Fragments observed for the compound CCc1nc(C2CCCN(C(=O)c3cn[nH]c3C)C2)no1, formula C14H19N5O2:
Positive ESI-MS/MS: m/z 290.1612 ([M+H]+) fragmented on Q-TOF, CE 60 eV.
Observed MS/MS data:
# major, > 30 %
109.040 [C5H5N2O+]
# moderate, 5–30 %
82.029 [C4H4NO+] 92.050 [C6H6N+] 126.103 [C6H12N3+]
# minor, ≤ 5 %
81.045 [C4H5N2+] 103.030 [C6H3N2+] 109.077 [C6H9N2+] 121.077 [C7H9N2+]
